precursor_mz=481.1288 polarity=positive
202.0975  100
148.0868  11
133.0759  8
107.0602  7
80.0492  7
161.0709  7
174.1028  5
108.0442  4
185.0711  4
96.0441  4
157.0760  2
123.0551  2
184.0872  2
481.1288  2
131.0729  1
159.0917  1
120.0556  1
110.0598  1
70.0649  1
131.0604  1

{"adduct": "[M+H]+", "formula": "C22H23ClF2N4O2S", "fragments": "202.0975 C11H12N3O+, 148.0868 C8H10N3+, 133.0759 C8H9N2+", "class": "Organoheterocyclic compounds > Pyridines and derivatives > Pyrazolylpyridines", "smiles": "Cc1nn(-c2ncccc2CO)cc1CN1CCC2(CC1)OCC(F)(F)c1cc(Cl)sc12", "instrument": "Orbitrap ID-X", "collision_energy": "stepped or merged NCE 15/20/60"}
